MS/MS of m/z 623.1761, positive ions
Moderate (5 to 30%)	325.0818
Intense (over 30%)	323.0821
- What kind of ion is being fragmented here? [2M+Na]+
- Molecular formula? C16H16N2O2S
- Instrument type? Bruker timsTOF Pro 2
- CE: 40 eV
- Collision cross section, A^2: 236.8
